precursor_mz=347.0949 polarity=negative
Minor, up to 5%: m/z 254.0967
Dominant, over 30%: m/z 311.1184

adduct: [M+Cl]-
candidate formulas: C13H20N4O3S (-0.4 ppm), C11H14F2N8O (-1.2 ppm), C21H16N2O (-2.4 ppm), C14H13FN8 (+2.5 ppm), C12H24O7S (+3.9 ppm); 19 CHNOPSFCl formulas within 5 ppm
formula: C13H20N4O3S
name: N-(BUTAN-2-YL)-2,5-DIMETHYL-4-(5-METHYL-1,3,4-OXADIAZOL-2-YL)-1H-PYRROLE-3-SULFONAMIDE
smiles: CCC(C)NS(=O)(=O)c1c(C)[nH]c(C)c1-c1nnc(C)o1
instrument: Orbitrap ID-X
collision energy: NCE 20%
